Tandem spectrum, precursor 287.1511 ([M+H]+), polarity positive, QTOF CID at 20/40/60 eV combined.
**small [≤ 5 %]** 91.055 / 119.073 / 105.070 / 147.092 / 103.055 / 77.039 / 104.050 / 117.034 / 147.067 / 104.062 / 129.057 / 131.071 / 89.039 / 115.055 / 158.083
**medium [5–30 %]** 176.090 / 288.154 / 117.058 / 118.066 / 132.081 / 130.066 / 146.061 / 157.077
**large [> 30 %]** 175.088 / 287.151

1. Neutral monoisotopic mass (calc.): 286.1430
2. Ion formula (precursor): C15H19N4O2+
3. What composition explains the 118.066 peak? C8H8N+
4. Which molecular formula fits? C15H18N4O2
5. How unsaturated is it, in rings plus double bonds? 9
6. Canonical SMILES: CC(C)c1noc(CNc2ccc3c(c2)CCNC3=O)n1
7. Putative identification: 6-({[3-(propan-2-yl)-1,2,4-oxadiazol-5-yl]methyl}amino)-1,2,3,4-tetrahydroisoquinolin-1-one
